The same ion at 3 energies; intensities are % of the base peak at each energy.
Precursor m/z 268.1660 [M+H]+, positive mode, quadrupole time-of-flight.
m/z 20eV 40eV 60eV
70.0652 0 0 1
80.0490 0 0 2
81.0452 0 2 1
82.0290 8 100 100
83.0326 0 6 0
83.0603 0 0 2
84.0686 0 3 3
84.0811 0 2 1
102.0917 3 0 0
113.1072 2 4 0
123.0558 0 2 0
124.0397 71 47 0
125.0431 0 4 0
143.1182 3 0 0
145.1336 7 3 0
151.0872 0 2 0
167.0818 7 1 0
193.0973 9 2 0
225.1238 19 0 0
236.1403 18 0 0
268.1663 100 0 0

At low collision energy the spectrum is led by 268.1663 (C13H22N3O3+); at high energy, 82.0290 (C4H4NO+) takes over.
{"formula": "C13H21N3O3", "smiles": "COCCN1CCN(C(=O)c2c(C)noc2C)CC1"}
